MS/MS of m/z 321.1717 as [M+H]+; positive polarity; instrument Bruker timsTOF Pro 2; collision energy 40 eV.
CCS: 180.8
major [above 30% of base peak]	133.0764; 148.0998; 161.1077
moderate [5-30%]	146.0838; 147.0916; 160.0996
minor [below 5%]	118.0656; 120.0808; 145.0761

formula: C19H20N4O
smiles: Cc1ccc(-c2nnc(CN3CCN(C)c4ccccc43)o2)cc1
